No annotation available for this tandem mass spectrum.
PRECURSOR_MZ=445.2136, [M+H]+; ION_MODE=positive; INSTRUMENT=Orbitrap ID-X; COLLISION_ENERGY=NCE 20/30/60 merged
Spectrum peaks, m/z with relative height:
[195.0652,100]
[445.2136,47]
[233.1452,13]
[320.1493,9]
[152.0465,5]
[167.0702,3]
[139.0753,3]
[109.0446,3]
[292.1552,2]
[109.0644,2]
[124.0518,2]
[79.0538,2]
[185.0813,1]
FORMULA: C24H29FN2O5
SMILES: COc1cc(C(=O)N2CCCC(C)(C(=O)NCc3ccc(F)cc3)C2)cc(OC)c1OC
